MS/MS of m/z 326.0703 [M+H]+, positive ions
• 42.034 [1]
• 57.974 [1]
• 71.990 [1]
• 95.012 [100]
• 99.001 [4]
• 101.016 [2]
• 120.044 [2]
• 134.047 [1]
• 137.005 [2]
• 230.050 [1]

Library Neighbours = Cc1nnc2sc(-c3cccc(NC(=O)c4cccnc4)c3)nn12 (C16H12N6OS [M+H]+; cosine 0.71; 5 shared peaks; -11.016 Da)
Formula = C15H11N5O2S
Fragments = 95.012 C5H3O2+
Smiles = c1cc(NC(=O)c2ccco2)ccc1-c1nn2c(C)nnc2s1
Instrument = Orbitrap ID-X
Collision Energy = NCE 60%
